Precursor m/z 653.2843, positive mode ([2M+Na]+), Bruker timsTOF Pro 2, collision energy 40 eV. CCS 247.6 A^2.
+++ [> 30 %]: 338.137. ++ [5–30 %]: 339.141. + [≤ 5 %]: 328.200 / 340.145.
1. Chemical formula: C18H21NO4
2. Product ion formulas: 338.137 C18H21NNaO4+
3. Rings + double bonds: 9
